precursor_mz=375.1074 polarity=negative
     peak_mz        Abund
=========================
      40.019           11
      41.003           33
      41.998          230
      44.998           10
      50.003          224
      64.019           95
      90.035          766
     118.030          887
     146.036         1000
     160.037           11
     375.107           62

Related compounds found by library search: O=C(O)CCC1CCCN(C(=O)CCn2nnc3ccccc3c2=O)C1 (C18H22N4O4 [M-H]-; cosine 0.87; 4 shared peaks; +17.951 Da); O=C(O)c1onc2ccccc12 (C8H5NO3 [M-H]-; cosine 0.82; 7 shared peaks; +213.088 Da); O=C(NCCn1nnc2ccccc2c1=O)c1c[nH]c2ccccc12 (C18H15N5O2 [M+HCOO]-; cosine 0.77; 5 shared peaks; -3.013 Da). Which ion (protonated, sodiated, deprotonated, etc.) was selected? [M-H]-. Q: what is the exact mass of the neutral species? 376.1147. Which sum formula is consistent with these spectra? C18H15F3N4O2. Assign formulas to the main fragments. 146.036 C7H4N3O-; 118.030 C7H4NO-; 90.035 C6H4N-; 64.019 C4H2N-; 50.003 C3N-; 41.998 CNO-; 41.003 C2HO-. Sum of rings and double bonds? 12. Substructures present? amide, benzene ring, trifluoromethyl. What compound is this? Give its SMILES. O=C(CCCn1nnc2ccccc2c1=O)Nc1ccc(C(F)(F)F)cc1. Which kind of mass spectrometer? Orbitrap ID-X, MSn scans merged into one pseudo-MS2. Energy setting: stepped or merged NCE 15/20/40/60.
